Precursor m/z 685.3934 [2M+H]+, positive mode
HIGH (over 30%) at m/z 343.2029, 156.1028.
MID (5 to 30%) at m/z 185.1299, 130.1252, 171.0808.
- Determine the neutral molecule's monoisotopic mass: 342.1943
- Provide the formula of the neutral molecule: C20H26N2O3
- Identify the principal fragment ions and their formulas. 343.2029 C20H27N2O3+; 185.1299 C9H17N2O2+; 156.1028 C8H14NO2+
- Propose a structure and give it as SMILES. C1CCC(CNC(=O)NCc2c(OC)ccc3ccccc23)OC1C
- What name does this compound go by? 3-[(2-methoxynaphthalen-1-yl)methyl]-1-[(6-methyloxan-2-yl)methyl]urea
- Instrument: Bruker timsTOF Pro 2
- Which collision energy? 40 eV
- Collision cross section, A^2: 249.4
